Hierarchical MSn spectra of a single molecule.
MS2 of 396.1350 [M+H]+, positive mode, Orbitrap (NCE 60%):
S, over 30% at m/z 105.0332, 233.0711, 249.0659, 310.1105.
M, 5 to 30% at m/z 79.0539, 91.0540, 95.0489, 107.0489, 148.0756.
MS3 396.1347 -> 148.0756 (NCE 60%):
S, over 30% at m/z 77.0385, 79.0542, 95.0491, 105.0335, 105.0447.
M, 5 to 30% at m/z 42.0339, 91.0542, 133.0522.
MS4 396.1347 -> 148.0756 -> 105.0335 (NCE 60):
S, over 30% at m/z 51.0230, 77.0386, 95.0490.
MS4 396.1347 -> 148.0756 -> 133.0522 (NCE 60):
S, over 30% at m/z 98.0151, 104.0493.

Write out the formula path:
C24H18N3O3+ -(C15H8N2O2)-> C9H10NO+ -(C2H5N)-> C7H5O+
C24H18N3O3+ -(C15H8N2O2)-> C9H10NO+ -(CH3)-> C8H7NO+
{"formula": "C24H17N3O3", "smiles": "CN1C(=O)c2ccccc2-n2c(nc3ccccc3c2=O)C12OC2c1ccccc1"}
